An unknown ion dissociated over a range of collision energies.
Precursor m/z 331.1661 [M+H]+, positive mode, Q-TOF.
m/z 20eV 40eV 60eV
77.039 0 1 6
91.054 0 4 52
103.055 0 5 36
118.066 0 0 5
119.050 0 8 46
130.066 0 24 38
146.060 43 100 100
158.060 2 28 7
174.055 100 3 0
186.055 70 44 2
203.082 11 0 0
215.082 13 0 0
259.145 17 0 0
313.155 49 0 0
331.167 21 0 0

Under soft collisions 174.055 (C10H8NO2+) leads; under hard collisions 146.060 (C9H8NO+) leads.
{"fragments": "313.155 C18H21N2O3+, 259.145 C15H19N2O2+, 215.082 C12H11N2O2+, 203.082 C11H11N2O2+, 186.055 C11H8NO2+, 174.055 C10H8NO2+, 158.060 C10H8NO+, 146.060 C9H8NO+", "formula": "C18H22N2O4", "smiles": "o1cnc(C(=O)NCC(O)C2CCOCC2)c1-c1ccc(C)cc1"}
